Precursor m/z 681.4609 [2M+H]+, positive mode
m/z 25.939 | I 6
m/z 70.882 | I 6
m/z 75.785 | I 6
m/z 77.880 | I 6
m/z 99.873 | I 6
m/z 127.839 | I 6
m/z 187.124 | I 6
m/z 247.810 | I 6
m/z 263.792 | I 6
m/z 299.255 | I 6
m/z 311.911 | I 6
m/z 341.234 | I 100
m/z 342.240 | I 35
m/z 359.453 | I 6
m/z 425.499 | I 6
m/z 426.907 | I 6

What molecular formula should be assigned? C20H28N4O. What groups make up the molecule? secondary amine, benzene ring. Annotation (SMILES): n1(C)c(CNC2CCCCC2Oc2cccc(C)c2)nnc1C1CC1. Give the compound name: N-[(5-cyclopropyl-4-methyl-4H-1,2,4-triazol-3-yl)methyl]-2-(3-methylphenoxy)cyclohexan-1-amine. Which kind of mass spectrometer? Bruker timsTOF Pro 2. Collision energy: 40 eV. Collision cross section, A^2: 253.1.
